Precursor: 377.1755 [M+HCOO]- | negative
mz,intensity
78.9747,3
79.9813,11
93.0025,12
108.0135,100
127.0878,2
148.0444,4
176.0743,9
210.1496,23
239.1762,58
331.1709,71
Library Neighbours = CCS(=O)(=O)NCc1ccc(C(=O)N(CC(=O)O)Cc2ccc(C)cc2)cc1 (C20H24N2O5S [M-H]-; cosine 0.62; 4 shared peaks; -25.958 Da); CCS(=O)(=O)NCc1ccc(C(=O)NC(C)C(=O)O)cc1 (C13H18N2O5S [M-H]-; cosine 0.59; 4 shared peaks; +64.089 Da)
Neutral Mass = 332.1770
Candidate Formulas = C15H28N2O4S (+1.0 ppm), C23H24O2 (-1.0 ppm), C17H26F2O4 (-7.9 ppm); 33 CHNOPSFCl formulas within 10 ppm
Formula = C15H28N2O4S
Fragments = 331.1709 C15H27N2O4S-, 239.1762 C13H23N2O2-, 108.0135 C2H6NO2S-
Groups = amide, sulfonamide, piperidine
Smiles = CCS(=O)(=O)N1CCC(C(=O)NC2CCOC(C)(C)C2)CC1
Instrument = Bruker timsTOF Pro 2
Collision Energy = 40 eV
Ccs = 194.4
